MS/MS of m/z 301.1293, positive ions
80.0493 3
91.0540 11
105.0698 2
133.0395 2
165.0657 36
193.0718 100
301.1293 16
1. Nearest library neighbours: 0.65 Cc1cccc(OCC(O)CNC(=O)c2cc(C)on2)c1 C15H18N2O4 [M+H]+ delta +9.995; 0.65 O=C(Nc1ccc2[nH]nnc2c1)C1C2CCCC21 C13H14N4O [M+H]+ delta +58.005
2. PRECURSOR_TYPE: [M+H]+
3. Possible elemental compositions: C13H18F2N4S (0.0 ppm), C15H16N4O3 (-0.7 ppm), C15H24O2S2 (+0.8 ppm), C10H17ClN8O (+2.1 ppm), C10H16F4N4O2 (+3.6 ppm); 19 CHNOPSFCl formulas within 5 ppm
4. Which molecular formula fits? C15H16N4O3
5. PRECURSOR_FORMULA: C15H17N4O3+
6. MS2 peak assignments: 193.0718 C8H9N4O2+; 91.0540 C7H7+
7. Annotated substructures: methoxy; benzene ring; pyrazole; pyrimidine
8. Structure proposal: COc1nc(OC)c2c(COCc3ccccc3)[nH]nc2n1
9. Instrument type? Orbitrap ID-X
10. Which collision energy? NCE 30%
